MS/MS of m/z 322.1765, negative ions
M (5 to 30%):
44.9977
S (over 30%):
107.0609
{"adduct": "[M+HCOO]-", "neutral_mass": "277.1790", "formula": "C15H23N3O2", "fragments": "107.0609 C6H7N2-", "groups": "urea, pyridine", "smiles": "Cc1cc(NC(=O)NC2CC(C)(C)OC2(C)C)ccn1", "instrument": "Orbitrap ID-X", "collision_energy": "NCE 60"}
